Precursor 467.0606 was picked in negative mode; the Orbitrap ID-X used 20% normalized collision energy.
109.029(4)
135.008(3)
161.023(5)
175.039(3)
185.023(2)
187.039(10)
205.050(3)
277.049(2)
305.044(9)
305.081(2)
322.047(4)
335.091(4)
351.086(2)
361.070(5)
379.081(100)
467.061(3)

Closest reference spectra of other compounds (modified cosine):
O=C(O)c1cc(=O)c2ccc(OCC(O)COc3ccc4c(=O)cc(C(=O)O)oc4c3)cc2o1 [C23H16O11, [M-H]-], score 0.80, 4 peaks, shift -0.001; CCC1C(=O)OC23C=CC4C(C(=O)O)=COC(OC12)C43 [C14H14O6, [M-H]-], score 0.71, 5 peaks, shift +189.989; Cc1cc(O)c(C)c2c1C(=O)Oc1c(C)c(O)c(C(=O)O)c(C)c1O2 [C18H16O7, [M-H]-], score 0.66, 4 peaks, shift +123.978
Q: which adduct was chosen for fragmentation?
[M-H]-
What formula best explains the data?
C23H16O11
Which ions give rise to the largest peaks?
379.081 C21H15O7-, 361.070 C21H13O6-, 335.091 C20H15O5-, 187.039 C11H7O3-, 161.023 C9H5O3-
Predicted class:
Benzopyrans / 1-benzopyrans
Identify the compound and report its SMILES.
O=C(O)c1cc(=O)c2c(OCC(O)COc3cccc4oc(C(=O)O)cc(=O)c34)cccc2o1
Substance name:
cromolyn
